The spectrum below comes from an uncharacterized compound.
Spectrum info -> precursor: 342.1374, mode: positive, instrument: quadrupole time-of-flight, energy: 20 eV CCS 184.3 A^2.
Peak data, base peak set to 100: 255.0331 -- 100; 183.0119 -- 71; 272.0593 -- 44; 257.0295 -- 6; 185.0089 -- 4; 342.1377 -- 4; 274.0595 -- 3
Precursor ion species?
[M+H]+
If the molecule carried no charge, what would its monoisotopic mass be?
341.1297
Formula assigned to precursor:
C16H24NO5S+
Give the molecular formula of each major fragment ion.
272.0593 C11H14NO5S+; 255.0331 C11H11O5S+; 183.0119 C8H7O3S+
Calculated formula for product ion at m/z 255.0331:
C11H11O5S+
What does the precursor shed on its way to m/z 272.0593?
C5H10
What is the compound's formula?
C16H23NO5S
double_bond_equivalents:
6
Substructure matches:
amide, sulfone, benzene ring
Structure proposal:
CCC(C)(C)NC(=O)CCS(=O)(=O)c1ccc2c(c1)OCCO2
